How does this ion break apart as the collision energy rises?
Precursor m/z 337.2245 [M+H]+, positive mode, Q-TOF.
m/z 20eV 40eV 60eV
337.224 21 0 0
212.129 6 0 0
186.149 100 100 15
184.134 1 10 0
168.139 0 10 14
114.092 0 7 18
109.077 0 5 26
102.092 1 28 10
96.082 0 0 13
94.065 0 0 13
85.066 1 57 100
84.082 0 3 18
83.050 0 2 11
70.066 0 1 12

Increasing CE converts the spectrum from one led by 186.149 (C10H20NO2+) to one led by 85.066 (C5H9O+).
- Fragment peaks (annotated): 186.149 C10H20NO2+, 184.134 C10H18NO2+, 168.139 C10H18NO+, 114.092 C6H12NO+, 109.077 C6H9N2+, 102.092 C5H12NO+, 96.082 C6H10N+, 94.065 C6H8N+
- Give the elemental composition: C17H28N4O3
- Structure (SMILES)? Cn1cc(CCNC(=O)N(CC2CCCO2)CC2CCCO2)cn1
- Putative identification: 3-[2-(1-methyl-1H-pyrazol-4-yl)ethyl]-1,1-bis[(oxolan-2-yl)methyl]urea
